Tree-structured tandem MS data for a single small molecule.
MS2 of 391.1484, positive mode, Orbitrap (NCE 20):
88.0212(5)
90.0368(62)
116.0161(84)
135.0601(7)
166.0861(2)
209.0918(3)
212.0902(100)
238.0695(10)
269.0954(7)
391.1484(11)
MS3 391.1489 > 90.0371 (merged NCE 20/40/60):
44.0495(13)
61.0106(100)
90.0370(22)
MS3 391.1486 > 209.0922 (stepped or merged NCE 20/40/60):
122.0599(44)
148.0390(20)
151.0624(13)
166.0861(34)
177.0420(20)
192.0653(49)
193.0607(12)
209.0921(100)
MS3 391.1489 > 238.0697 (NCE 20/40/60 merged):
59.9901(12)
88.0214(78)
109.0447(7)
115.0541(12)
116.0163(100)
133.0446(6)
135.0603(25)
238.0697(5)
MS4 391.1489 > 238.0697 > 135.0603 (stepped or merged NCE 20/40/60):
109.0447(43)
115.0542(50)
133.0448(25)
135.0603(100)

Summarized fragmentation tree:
C20H24FN2O3S+ -(C17H16FNO3)-> C3H8NS+
C20H24FN2O3S+ -(C10H11FS)-> C10H13N2O3+
C20H24FN2O3S+ -(C8H11NO2)-> C12H13FNOS+ -(C3H5NOS)-> C9H8F+
adduct	[M+H]+
formula	C20H23FN2O3S
smiles	c1ccc(C2CCN(C(=O)Nc3ccc(OC)c(OC)c3)CCS2)c(F)c1
name	N-(3,4-dimethoxyphenyl)-7-(2-fluorophenyl)-1,4-thiazepane-4-carboxamide
